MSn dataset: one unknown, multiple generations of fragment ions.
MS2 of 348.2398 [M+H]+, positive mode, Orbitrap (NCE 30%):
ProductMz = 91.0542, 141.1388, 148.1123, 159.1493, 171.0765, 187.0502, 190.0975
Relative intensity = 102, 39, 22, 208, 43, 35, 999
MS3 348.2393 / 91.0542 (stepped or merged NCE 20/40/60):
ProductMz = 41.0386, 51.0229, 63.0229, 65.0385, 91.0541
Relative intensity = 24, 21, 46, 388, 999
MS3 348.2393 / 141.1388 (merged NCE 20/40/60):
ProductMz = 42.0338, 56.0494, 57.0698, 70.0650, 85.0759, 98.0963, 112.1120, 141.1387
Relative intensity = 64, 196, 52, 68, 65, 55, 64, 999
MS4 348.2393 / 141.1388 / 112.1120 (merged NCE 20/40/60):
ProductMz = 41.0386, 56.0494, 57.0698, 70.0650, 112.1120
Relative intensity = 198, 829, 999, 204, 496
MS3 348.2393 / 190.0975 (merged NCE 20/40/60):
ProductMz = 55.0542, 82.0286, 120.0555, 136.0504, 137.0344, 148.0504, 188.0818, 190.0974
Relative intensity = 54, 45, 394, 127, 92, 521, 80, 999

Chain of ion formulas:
C18H30N5O2+, minus C10H13N3O2 gives C8H17N2+, minus CH3N gives C7H14N+
C18H30N5O2+, minus C8H18N2O gives C10H12N3O+
FORMULA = C18H29N5O2
SMILES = CC(C)(O)CN1CCN(C(=O)Nc2cccnc2N2CCCC2)CC1
